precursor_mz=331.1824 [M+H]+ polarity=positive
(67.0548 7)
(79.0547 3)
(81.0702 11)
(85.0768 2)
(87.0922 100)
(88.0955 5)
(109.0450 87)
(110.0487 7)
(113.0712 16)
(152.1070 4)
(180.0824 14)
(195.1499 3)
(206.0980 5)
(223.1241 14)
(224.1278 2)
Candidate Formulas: C21H27ClO (+0.2 ppm), C20H27O2P (+0.8 ppm), C19H23FN2O2 (+2.3 ppm), C12H28FN2O5P (+9.5 ppm); 40 CHNOPSFCl formulas within 10 ppm
Formula: C19H23FN2O2
Fragments: 223.1241 C12H16FN2O+, 206.0980 C12H13FNO+, 180.0824 C10H11FNO+, 113.0712 C5H9N2O+, 109.0450 C7H6F+, 87.0922 C4H11N2+, 81.0702 C6H9+, 67.0548 C5H7+
Diagnostic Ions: 109.0450 = fluorobenzyl
Smiles: O=C(Cc1ccccc1F)N1CCN(C(=O)CC2C=CCC2)CC1
Instrument: Bruker timsTOF Pro 2
Collision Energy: 40 eV
Ccs: 179.6
